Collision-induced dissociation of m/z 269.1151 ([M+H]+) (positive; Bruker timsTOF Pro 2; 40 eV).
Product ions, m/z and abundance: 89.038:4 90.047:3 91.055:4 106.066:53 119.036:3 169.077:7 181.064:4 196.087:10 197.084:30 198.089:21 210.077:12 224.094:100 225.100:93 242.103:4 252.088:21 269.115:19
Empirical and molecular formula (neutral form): C13H12N6O. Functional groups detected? amide, aniline nitrogen, benzene ring, pyrazole, pyrimidine. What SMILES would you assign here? c1(Nc2ccc(CC(N)=O)cc2)ncnc2[nH]ncc12.
